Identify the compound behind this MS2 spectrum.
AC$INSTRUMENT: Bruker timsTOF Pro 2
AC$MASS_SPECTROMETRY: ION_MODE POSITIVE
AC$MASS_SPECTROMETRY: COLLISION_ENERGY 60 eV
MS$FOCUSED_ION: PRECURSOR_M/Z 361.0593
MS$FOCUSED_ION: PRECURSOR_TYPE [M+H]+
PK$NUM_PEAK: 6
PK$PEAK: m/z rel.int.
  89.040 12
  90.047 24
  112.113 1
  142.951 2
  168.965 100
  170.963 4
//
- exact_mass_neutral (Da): 360.0507
- Formula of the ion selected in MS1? C14H22BrN2O2S+
- Assign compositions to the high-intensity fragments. 168.965 C7H6Br+, 90.047 C7H6+, 89.040 C7H5+
- Assign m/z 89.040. C7H5+
- Loss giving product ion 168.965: C7H16N2O2S
- Predicted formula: C14H21BrN2O2S
- Rings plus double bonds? 5
- What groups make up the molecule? primary amine; sulfonamide; benzene ring; piperidine; aryl bromide
- Write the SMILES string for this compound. CC(N)C1CCCN(S(=O)(=O)Cc2ccc(Br)cc2)C1
